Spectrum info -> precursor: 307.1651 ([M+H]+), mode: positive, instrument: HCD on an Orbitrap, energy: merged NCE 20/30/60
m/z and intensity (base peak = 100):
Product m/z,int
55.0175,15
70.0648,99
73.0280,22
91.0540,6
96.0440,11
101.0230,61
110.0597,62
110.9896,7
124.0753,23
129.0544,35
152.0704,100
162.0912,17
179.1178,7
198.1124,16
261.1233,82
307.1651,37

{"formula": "C16H22N2O4", "smiles": "CCOC(=O)CCC(=O)N1CCC(Oc2ccc(C)cn2)C1"}
